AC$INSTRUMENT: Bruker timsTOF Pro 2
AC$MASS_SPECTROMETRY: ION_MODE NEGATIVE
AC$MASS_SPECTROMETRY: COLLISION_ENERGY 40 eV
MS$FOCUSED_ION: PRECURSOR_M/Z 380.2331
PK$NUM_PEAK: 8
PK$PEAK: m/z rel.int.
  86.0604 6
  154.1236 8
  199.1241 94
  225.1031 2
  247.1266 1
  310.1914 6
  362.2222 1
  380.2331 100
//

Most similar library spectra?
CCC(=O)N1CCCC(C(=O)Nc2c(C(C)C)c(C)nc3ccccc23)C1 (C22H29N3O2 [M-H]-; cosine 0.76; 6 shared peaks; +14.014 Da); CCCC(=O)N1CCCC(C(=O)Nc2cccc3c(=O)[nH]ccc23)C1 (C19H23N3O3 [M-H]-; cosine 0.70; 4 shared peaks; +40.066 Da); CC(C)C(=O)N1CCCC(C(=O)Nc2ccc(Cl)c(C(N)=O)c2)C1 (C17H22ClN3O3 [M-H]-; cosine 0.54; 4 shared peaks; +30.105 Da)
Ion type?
[M-H]-
State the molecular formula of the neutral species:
C23H31N3O2
Which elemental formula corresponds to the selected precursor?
C23H30N3O2-
Unsaturation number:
10
In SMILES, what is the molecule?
Cc1nc2ccccc2c(NC(=O)C2CCN(C(=O)C(C)C)CC2)c1C(C)C
Assigned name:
N-[2-methyl-3-(propan-2-yl)quinolin-4-yl]-1-(2-methylpropanoyl)piperidine-4-carboxamide
